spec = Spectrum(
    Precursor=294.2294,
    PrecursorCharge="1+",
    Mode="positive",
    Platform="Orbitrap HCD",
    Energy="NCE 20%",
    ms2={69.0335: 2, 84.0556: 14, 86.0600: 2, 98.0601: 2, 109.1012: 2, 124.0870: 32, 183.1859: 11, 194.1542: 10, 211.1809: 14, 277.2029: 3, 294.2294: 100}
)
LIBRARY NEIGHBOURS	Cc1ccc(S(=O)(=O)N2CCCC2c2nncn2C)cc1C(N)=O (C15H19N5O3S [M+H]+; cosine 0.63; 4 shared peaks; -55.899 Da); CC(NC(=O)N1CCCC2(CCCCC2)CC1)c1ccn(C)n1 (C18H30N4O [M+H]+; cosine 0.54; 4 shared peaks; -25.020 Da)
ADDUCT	[M+H]+
NEUTRAL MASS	293.2216
FORMULA	C15H27N5O
FRAGMENTS	211.1809 C12H23N2O+, 194.1542 C12H20NO+, 183.1859 C11H23N2+, 124.0870 C6H10N3+, 84.0556 C3H6N3+
GROUPS	amide; primary amine; pyrazole
SMILES	CC(C)(C(=O)NCC1CCC(CN)CC1)n1ccc(N)n1
